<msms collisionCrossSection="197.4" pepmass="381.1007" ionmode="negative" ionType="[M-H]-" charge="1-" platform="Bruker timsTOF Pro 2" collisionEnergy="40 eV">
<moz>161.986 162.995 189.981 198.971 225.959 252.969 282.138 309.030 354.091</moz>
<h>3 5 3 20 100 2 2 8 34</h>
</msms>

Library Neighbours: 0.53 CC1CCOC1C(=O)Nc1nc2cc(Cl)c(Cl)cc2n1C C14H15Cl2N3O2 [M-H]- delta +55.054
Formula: C16H20Cl2N6O
Smiles: O=C(Nc1cnn(-c2ncc(Cl)cc2Cl)c1)N1CCCC(C)C1CN
